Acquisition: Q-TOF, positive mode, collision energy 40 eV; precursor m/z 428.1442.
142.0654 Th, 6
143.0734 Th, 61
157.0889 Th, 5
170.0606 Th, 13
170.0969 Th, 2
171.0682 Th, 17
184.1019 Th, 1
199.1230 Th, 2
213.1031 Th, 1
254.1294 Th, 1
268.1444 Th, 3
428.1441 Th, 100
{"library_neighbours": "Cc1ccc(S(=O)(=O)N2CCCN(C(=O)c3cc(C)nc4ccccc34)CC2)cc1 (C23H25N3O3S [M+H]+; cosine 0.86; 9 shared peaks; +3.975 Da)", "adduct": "[M+H]+", "neutral_mass": "427.1366", "candidate_formulas": "C22H22FN3O3S (+0.8 ppm), C19H27Cl2N5S (+1.2 ppm), C27H19F2NO2 (-3.4 ppm), C12H23ClF5N7S (+5.8 ppm); 197 CHNOPSFCl formulas within 10 ppm", "formula": "C22H22FN3O3S", "fragments": "171.0682 C11H9NO+; 170.0606 C11H8NO+; 143.0734 C10H9N+; 142.0654 C10H8N+", "smiles": "Cc1cc(C(=O)N2CCCN(S(=O)(=O)c3ccc(F)cc3)CC2)c2ccccc2n1"}
